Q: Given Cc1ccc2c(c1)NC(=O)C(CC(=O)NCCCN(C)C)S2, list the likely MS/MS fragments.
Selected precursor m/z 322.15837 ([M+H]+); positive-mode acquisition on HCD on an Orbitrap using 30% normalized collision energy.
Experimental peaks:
Mz <- c(138.05440, 220.04263, 259.08972, 277.10068, 322.15845)
int <- c(63, 12, 9, 100, 36)
